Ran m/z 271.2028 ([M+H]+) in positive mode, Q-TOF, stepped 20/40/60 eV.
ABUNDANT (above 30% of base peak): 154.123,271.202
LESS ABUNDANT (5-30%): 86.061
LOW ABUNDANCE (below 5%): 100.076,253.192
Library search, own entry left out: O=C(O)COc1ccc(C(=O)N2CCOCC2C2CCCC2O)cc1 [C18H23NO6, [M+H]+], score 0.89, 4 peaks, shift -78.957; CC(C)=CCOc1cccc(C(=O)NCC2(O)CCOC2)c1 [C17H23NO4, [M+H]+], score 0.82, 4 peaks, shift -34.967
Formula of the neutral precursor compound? C14H26N2O3
Resolved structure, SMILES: CC(C)(O)CNC(=O)C1COCCN1CC1CCC1
